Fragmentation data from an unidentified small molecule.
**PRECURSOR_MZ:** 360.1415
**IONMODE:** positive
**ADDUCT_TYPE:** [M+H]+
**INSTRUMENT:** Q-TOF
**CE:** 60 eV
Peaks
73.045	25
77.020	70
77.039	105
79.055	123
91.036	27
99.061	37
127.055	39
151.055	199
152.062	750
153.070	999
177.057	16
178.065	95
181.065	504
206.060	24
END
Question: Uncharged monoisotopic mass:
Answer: 359.1333
Question: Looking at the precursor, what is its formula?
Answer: C20H20F2NO3+
Question: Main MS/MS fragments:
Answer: 178.065 C13H8N+, 153.070 C12H9+, 152.062 C12H8+, 127.055 C7H8FO+, 99.061 C6H8F+, 79.055 C6H7+, 77.039 C6H5+, 77.020 C3H3F2+
Question: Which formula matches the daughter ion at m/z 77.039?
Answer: C6H5+
Question: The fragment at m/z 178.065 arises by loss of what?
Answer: C7H12F2O3
Question: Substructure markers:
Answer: 77.039 = phenyl
Question: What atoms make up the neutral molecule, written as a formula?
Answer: C20H19F2NO3
Question: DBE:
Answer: 11
Question: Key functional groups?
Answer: carboxylic acid; amide; benzene ring
Question: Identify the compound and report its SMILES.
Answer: CC1(C)C(CNC(=O)c2ccccc2-c2ccccc2C(=O)O)C1(F)F
